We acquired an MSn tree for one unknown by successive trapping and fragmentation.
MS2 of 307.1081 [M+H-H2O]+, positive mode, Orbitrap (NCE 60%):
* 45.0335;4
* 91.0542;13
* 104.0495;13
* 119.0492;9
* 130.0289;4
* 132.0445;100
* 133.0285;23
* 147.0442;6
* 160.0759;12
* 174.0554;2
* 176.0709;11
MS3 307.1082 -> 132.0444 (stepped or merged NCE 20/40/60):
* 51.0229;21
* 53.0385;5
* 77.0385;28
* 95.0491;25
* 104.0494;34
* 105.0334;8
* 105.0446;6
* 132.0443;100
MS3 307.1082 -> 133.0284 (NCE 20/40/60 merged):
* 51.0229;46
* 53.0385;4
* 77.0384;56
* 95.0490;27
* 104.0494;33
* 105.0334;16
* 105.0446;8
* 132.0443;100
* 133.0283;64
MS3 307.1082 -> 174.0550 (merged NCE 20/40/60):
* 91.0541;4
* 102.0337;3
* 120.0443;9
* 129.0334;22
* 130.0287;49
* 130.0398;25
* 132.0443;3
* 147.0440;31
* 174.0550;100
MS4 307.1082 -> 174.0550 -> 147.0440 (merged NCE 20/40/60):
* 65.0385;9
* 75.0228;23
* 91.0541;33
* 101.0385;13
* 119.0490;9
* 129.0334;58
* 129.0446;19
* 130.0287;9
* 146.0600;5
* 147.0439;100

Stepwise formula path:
C18H15N2O3+ -(C10H9NO2)-> C8H6NO+
C18H15N2O3+ -(C10H10N2O)-> C8H5O2+
C18H15N2O3+ -(C8H7NO)-> C10H8NO2+ -(CHN)-> C9H7O2+
Which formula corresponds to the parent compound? C18H16N2O4
Please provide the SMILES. O=C1c2ccccc2C(O)N1CCN1C(=O)c2ccccc2C1O
